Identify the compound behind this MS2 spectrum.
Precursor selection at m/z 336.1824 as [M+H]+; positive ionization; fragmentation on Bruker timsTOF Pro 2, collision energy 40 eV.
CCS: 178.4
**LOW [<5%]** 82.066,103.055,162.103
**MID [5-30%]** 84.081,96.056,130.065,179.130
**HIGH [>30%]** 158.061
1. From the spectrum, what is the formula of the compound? C19H21N5O
2. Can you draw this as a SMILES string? Cc1[nH]c2ccccc2c1C(=O)N1CCC(Nc2cccnn2)CC1
